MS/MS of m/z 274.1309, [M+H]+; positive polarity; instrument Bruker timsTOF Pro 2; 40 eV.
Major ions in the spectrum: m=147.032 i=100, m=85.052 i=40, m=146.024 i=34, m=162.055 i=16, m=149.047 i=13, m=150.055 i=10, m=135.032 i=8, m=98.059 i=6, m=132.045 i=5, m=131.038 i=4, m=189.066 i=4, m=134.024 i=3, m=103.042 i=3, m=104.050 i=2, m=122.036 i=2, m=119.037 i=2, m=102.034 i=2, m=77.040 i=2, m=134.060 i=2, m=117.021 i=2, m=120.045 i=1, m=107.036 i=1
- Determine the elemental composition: C13H15N5O2
- Write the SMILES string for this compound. CCCn1nnnc1COc1ccc(C#N)cc1OC
